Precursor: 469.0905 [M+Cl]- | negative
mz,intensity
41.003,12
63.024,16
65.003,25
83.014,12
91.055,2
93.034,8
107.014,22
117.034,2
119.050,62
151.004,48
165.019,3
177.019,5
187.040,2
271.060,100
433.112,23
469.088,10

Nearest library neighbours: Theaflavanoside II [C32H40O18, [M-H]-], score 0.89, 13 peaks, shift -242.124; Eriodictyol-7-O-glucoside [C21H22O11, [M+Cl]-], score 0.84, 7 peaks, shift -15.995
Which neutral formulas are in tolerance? C21H22O10 (-0.5 ppm), C12H28Cl2N8OS2 (+1.5 ppm), C16H22F4O9 (+2.5 ppm); 132 CHNOPSFCl formulas within 5 ppm
Give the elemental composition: C21H22O10
Which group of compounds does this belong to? Phenylpropanoids and polyketides > Flavonoids > Flavonoid glycosides
Compound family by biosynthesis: Shikimates and Phenylpropanoids > Flavonoids > Flavanones
Write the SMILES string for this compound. O=C1CC(c2ccc(O)cc2)Oc2cc(OC3OC(CO)C(O)C(O)C3O)cc(O)c21
Compound: Prunin
Instrument: Orbitrap ID-X, MSn scans merged into one pseudo-MS2
Which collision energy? NCE 15/20/40/60 merged
